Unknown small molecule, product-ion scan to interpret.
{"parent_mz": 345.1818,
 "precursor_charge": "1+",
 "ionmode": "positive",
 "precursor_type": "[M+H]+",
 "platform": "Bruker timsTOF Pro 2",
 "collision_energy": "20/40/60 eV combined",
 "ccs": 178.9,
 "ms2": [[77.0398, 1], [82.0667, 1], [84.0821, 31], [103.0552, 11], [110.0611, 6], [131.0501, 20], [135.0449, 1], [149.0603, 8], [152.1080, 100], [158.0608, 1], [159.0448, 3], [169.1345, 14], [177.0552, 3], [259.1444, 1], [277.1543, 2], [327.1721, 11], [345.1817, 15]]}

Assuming [M+H]+, subtracting the adduct gives 345.1818 - 1.0073 = 344.1745 Da for the neutral.
For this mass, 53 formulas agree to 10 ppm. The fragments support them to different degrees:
C12H24N8O2S +0.7 ppm, 81%
C19H24N2O4 +2.7 ppm, 84%
C17H26F2N2OS +3.3 ppm, 78%
C13H25N6O3P +5.7 ppm, 83%
C12H21FN8O3 +7.1 ppm, 83%
Most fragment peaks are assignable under C19H24N2O4, so it is kept (+2.7 ppm, RDBE 9).
The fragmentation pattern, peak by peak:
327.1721 C19H23N2O3+, loss of water (H2O)
169.1345 C9H17N2O+, loss of C10H8O3
159.0448 C10H7O2+, loss of C9H18N2O2
152.1080 C9H14NO+, loss of C10H11NO3
149.0603 C9H9O2+, loss of C10H16N2O2
131.0501 C9H7O+, loss of C10H18N2O3
110.0611 C6H8NO+, loss of C13H17NO3
103.0552 C8H7+, loss of C11H18N2O4
84.0821 C5H10N+, loss of C14H15NO4; tetrahydropyridinium (piperidine type)
Proposed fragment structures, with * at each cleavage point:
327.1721 *C(=O)c1ccccc1CCC(=O)NC1CCN(C(=O)C2CC2)CC1
169.1345 *NC1CCN(C(=O)C2CC2)CC1
159.0448 *C(=O)CCc1ccccc1C(*)=O
152.1080 *C1CCN(C(=O)C2CC2)CC1
The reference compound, O=C(CCc1ccccc1C(=O)O)NC1CCN(C(=O)C2CC2)CC1, has the formula C19H24N2O4.
